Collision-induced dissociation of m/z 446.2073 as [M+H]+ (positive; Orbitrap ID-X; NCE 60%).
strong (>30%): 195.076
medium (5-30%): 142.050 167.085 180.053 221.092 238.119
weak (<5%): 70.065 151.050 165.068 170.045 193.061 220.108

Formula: C26H27N3O4
Groups: amide, lactam, methoxy, benzene ring, pyridine
Smiles: C(CN1CCn2cc(OC)c(=O)cc2C1=O)NC(=O)CC(c1ccccc1)c1ccccc1
